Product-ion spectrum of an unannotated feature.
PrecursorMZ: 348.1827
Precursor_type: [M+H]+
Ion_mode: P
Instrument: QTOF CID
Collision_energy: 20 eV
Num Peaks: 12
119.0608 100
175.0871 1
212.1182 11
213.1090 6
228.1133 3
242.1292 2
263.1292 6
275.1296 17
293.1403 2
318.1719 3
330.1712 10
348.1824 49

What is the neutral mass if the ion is [M+H]+? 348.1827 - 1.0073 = 347.1754 Da.
39 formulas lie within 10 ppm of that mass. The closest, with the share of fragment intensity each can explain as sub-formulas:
C12H23ClFN9 +1.5 ppm, 75%
C20H21N5O +2.3 ppm, 96%
C12H25N7O3S +4.2 ppm, 93%
C15H21F4N5 +6.1 ppm, 76%
The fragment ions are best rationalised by C20H21N5O (delta +2.3 ppm, RDBE 13).
Consistent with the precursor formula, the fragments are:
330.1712 C20H20N5+, loss of water (H2O)
275.1296 C17H15N4+, loss of C3H7NO
263.1292 C16H15N4+, loss of C4H7NO
228.1133 C13H14N3O+, loss of C7H8N2
212.1182 C13H14N3+, loss of C7H8N2O
119.0608 C7H7N2+, loss of C13H15N3O
Proposed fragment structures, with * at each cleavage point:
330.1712 *CCC(NCc1cc(C#N)n(C)c1)C(*)c1nccn1-c1ccccc1
228.1133 *NC1CCOC1c1nccn1-c1ccccc1
119.0608 *Cc1cc(C#N)n(C)c1
Assigned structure O1CCC(NCc2cc(C#N)n(C)c2)C1c1nccn1-c1ccccc1; molecular formula C20H21N5O.
